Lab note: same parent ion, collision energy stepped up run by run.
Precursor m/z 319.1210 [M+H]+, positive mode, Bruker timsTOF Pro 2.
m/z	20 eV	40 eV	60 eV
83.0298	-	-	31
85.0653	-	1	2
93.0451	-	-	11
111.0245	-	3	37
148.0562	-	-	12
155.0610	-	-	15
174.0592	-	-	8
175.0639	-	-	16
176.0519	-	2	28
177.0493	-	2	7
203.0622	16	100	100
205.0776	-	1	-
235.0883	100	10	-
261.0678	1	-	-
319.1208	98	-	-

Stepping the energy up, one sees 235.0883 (C12H12FN2O2+) lose its lead to 203.0622 (C11H8FN2O+).
- Exercise: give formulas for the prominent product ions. 235.0883 C12H12FN2O2+; 203.0622 C11H8FN2O+; 176.0519 C10H7FNO+; 93.0451 C5H5N2+
- Candidate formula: C15H15FN4O3
- Exam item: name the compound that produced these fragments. 5-fluoro-2-[(2R,4S)-4-methoxy-2-(3-methyl-1,2,4-oxadiazol-5-yl)pyrrolidin-1-yl]-1,3-benzoxazole
- What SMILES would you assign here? COC1CC(c2nc(C)no2)N(c2nc3cc(F)ccc3o2)C1
